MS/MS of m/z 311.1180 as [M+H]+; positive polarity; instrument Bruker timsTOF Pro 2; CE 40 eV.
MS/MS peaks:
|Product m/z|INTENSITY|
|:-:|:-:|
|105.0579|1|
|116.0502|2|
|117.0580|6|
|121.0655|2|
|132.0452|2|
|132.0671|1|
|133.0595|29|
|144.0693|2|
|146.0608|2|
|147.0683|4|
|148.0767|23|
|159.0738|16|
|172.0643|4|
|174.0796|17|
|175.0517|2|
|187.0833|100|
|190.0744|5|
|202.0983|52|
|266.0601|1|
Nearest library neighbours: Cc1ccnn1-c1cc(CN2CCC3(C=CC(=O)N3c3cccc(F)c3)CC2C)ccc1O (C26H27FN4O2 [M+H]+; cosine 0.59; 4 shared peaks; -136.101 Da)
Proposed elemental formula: C13H18N4O3S
Can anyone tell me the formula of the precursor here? C13H19N4O3S+
Give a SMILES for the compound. COc1ccc(-c2c[nH]c(CNS(=O)(=O)N(C)C)n2)cc1
